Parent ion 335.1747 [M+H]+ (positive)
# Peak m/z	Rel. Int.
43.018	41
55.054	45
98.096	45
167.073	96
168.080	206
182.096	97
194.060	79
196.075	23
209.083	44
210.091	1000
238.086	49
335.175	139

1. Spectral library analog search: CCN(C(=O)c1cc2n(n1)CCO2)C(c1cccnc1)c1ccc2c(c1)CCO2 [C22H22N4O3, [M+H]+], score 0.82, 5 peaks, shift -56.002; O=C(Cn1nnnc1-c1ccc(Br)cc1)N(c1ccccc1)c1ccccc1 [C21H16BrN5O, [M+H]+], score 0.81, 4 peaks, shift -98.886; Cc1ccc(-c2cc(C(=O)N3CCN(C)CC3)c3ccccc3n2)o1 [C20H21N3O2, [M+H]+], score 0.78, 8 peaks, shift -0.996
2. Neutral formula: C21H22N2O2
3. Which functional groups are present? amide, benzene ring, pyridine, furan
4. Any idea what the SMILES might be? Cc1ccc(-c2cc(C(=O)N3CCCCCC3)c3ccccc3n2)o1
5. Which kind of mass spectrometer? Orbitrap ID-X
6. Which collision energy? 60% (normalized)
